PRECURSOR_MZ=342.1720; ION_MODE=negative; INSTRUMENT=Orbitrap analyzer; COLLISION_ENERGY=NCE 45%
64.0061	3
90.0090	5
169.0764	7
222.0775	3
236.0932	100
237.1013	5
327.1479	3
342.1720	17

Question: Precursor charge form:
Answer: [M-H]-
Question: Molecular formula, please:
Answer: C21H21N5
Question: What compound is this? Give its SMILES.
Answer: CCc1ccc(Nc2ncnc3c2cnn3Cc2ccc(C)cc2)cc1
